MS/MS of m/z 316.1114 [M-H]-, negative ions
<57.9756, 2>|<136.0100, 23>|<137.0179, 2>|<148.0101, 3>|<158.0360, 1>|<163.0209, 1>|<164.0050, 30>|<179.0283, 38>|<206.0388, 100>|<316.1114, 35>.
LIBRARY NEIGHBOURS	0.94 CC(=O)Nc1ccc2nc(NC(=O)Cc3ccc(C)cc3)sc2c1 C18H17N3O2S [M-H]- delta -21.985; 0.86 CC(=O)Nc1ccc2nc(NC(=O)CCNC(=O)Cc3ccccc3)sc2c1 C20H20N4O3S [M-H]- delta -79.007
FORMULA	C16H19N3O2S
FRAGMENTS	206.0388 C9H8N3OS-, 179.0283 C8H7N2OS-
SMILES	CC(=O)Nc1ccc2nc(NC(=O)C3CCCCC3)sc2c1
INSTRUMENT	Orbitrap ID-X, MSn scans merged into one pseudo-MS2
COLLISION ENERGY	stepped or merged NCE 20/40/45/60
